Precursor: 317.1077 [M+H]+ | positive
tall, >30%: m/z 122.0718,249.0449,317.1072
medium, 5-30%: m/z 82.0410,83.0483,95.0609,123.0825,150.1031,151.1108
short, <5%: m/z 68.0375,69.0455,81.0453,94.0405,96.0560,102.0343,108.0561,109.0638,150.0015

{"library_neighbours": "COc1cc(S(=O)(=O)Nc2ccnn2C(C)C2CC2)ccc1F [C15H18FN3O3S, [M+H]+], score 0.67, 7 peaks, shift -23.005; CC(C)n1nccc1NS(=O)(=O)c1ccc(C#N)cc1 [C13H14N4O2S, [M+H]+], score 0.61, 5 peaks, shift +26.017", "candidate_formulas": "C12H14F6N2O (-1.9 ppm), C13H10F2N8 (+2.5 ppm), C9H15F3N4O5 (+3.1 ppm), C15H16N4O2S (+3.2 ppm), C14H15F3N2O3 (-9.7 ppm); 60 CHNOPSFCl formulas within 10 ppm", "formula": "C15H16N4O2S", "smiles": "N#Cc1cccc(S(=O)(=O)N(c2cn[nH]c2)C2CCCC2)c1", "name": "3-cyano-N-cyclopentyl-N-(1H-pyrazol-4-yl)benzene-1-sulfonamide", "instrument": "Bruker timsTOF Pro 2", "collision_energy": "20/40/60 eV combined", "ccs": "181.7"}
